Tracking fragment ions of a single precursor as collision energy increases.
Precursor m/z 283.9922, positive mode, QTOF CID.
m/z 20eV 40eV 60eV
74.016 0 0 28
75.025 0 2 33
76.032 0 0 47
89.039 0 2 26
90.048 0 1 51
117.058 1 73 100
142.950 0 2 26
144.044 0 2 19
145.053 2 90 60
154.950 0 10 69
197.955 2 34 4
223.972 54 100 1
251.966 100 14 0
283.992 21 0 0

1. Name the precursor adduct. [M+H-CH3OH]+
2. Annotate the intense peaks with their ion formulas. 251.966 C10H7BrNO2+; 223.972 C9H7BrNO+; 197.955 C7H5BrNO+; 154.950 C6H4Br+; 144.044 C9H6NO+; 90.048 C7H6+; 89.039 C7H5+
3. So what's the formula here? C12H14BrNO4
4. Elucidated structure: COC(=O)c1ccc(Br)cc1NC(=O)C(C)OC
